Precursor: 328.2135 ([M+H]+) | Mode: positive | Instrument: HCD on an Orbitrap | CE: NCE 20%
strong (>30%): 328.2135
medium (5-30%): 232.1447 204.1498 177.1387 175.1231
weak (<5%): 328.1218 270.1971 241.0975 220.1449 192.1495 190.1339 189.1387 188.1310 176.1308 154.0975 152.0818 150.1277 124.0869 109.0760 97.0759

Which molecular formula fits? C18H25N5O. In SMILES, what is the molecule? CCN(CC)c1ccc(C=NNC(=O)Cn2nc(C)cc2C)cc1.
